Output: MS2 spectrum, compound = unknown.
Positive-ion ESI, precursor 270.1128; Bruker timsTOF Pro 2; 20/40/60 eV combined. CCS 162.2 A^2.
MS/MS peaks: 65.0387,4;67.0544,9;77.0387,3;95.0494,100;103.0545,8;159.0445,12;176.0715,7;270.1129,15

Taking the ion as [M+H-H2O]+, the neutral mass is 270.1128 + 17.0033 = 287.1161 Da.
Mass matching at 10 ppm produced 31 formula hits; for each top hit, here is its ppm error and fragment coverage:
C16H17NO4 +1.2 ppm, 100%
C9H17N7O2S -1.2 ppm, 100%
C11H18ClN5O2 +4.1 ppm, 100%
C10H18N5O3P +4.7 ppm, 100%
C9H14FN7O3 +6.5 ppm, 100%
Result: C16H17NO4 (+1.2 ppm, RDBE 9). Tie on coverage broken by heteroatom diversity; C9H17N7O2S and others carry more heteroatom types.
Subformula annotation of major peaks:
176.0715 C10H10NO2+, loss of C6H6O
159.0445 C10H7O2+, loss of C6H9NO
103.0545 C8H7+, loss of C8H9NO3
95.0494 C6H7O+, loss of C10H9NO2
77.0387 C6H5+, loss of C10H11NO3; phenyl
67.0544 C5H7+, loss of C11H9NO3
65.0387 C5H5+, loss of C11H11NO3
Observed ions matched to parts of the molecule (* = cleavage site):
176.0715 *NC(=O)c1cc2cc(C)ccc2o1
159.0445 *C(=O)c1cc2cc(C)ccc2o1
95.0494 *C(=O)C1CCCC1*
67.0544 *C1CCCC1*
It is rac-(1R,2S)-2-(5-methyl-1-benzofuran-2-amido)cyclopentane-1-carboxylic acid, C16H17NO4; SMILES string Cc1ccc2oc(C(=O)NC3CCCC3C(=O)O)cc2c1.
